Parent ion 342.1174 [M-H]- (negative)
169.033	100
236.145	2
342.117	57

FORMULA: C19H21NO3S
PRECURSOR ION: C19H20NO3S-
SMILES: Cc1cccc(S(=O)(=O)CC(=O)NC(c2ccccc2)C2CC2)c1
INSTRUMENT: Bruker timsTOF Pro 2
COLLISION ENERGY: 20 eV
CCS: 184.0
